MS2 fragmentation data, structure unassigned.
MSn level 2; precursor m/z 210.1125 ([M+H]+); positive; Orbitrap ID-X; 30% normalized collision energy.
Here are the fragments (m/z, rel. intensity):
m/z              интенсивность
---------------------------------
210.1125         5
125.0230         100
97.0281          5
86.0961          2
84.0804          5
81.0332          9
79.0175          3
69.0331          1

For [M+H]+ the neutral molecule weighs 210.1125 - 1.0073 = 209.1052.
For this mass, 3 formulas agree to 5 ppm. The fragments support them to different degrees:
C11H15NO3 +0.1 ppm, 100%
C9H17F2NS +1.2 ppm, 85%
C6H16ClN5O +4.2 ppm, 90%
Highest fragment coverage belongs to C11H15NO3, which deviates by +0.1 ppm and has RDBE 5.
Diagnostic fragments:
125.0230 C6H5O3+, loss of piperidine (C5H11N)
97.0281 C5H5O2+, loss of C6H11NO
84.0804 C5H10N+, loss of C6H6O3; tetrahydropyridinium (piperidine type)
81.0332 C5H5O+, loss of C6H11NO2
79.0175 C5H3O+, loss of C6H13NO2
Likely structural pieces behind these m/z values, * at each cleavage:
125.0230 *Cc1ccc(C(=O)O)o1
97.0281 *C(=O)c1ccc(*)o1
84.0804 *N1CCCCC1
81.0332 *Cc1ccc(*)o1
Best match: O=C(O)c1ccc(CN2CCCCC2)o1 [C11H15NO3]
